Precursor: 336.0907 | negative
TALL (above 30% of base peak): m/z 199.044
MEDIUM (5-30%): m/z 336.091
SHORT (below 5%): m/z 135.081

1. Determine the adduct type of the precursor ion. [M-H]-
2. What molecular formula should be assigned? C16H19NO5S
3. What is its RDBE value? 8
4. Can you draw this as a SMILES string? CCCOc1ccc(S(=O)(=O)Nc2c(O)cccc2CO)cc1
5. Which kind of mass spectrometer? Bruker timsTOF Pro 2
6. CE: 20 eV
7. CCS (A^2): 178.1
